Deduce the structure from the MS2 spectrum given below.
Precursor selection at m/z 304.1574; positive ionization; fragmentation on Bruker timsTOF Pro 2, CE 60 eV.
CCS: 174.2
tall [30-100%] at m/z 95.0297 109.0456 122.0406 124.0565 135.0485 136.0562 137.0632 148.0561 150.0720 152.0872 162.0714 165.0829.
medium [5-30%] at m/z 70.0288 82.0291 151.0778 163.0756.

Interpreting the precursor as [M+H]+ gives M = 304.1574 - 1.0073, i.e. 303.1501 Da.
22 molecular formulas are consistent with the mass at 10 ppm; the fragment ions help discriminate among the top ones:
C12H19F2N5O2 -1.8 ppm, 91%
C15H18FN5O +1.9 ppm, 97%
C13H23FN3O2P -3.5 ppm, 91%
C12H22FN5OS -9.2 ppm, 91%
Given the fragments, C15H18FN5O is the most plausible formula (+1.9 ppm; RDBE 9).
Product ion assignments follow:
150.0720 C9H9FN+, loss of C6H10N4O
136.0562 C8H7FN+, loss of C7H12N4O
124.0565 C7H7FN+, loss of C8H12N4O
122.0406 C7H5FN+, loss of C8H14N4O
95.0297 C6H4F+, loss of C9H15N5O
Proposed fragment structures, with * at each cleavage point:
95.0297 *c1cccc(F)c1
ID: Cn1nncc1C(=O)N1CCN(c2cccc(F)c2)CC1C  FORMULA: C15H18FN5O
The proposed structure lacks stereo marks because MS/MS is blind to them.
